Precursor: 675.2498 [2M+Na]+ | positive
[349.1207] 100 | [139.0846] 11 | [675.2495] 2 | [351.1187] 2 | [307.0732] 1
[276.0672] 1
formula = C15H22N2O4S
fragments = 139.0846 C5H12N2NaO+
name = N,N-dimethyl-2-{[2-(propane-2-sulfonyl)phenyl]formamido}propanamide
smiles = CC(NC(=O)c1ccccc1S(=O)(=O)C(C)C)C(=O)N(C)C
instrument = Bruker timsTOF Pro 2
collision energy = 20/40/60 eV combined
ccs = 236.1
